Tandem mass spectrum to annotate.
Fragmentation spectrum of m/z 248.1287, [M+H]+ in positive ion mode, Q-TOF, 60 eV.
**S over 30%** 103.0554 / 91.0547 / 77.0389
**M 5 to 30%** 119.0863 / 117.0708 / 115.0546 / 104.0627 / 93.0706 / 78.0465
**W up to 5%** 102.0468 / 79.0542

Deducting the [M+H]+ adduct from the precursor gives 248.1287 - 1.0073 = 247.1214 Da.
10 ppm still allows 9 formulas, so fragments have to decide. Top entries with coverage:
C14H17NO3 +2.3 ppm, 100%
C8H18N5O2P +6.5 ppm, 80%
C12H14FN5 -7.7 ppm, 100%
C7H14FN7O2 +8.6 ppm, 100%
Fragment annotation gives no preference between C14H17NO3 and C12H14FN5; C14H17NO3 is the formula (+2.3 ppm, RDBE 7).
MS2 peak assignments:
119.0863 C9H11+, loss of C5H7NO3
117.0708 C9H9+, loss of C5H9NO3
115.0546 C9H7+, loss of C5H11NO3
104.0627 C8H8+, loss of C6H10NO3
103.0554 C8H7+, loss of C6H11NO3
93.0706 C7H9+, loss of C7H9NO3
91.0547 C7H7+, loss of C7H11NO3; benzyl/tropylium
78.0465 C6H6+, loss of C8H12NO3
77.0389 C6H5+, loss of C8H13NO3; phenyl
Note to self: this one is Cc1ccc(CCNC(=O)C2CC2C(=O)O)cc1, C14H17NO3.
